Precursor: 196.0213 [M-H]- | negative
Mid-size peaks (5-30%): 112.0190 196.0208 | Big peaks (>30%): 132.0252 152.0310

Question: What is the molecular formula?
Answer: C9H5F2NO2
Question: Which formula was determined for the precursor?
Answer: C9H4F2NO2-
Question: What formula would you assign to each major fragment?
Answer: 152.0310 C8H4F2N-, 132.0252 C8H3FN-, 112.0190 C8H2N-
Question: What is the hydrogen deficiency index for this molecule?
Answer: 7
Question: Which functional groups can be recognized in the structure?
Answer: carboxylic acid, benzene ring, indole, aryl fluoride
Question: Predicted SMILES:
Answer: O=C(O)c1cc2c(F)ccc(F)c2[nH]1
Question: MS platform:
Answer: Orbitrap ID-X
Question: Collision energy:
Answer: NCE 15/20/60 merged
